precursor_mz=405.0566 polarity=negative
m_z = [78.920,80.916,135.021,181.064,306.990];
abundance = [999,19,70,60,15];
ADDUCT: [M-H]-
NEUTRAL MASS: 406.0641
FORMULA: C17H19BrN4O3
DIAGNOSTIC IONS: 78.920 = bromide
SMILES: CC(=O)NC(C)(C)c1noc(C2CCN(c3ccccc3Br)C2=O)n1
NAME: N-(2-{5-[1-(2-bromophenyl)-2-oxopyrrolidin-3-yl]-1,2,4-oxadiazol-3-yl}propan-2-yl)acetamide
INSTRUMENT: Bruker timsTOF Pro 2
COLLISION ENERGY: 40 eV
CCS: 195.6
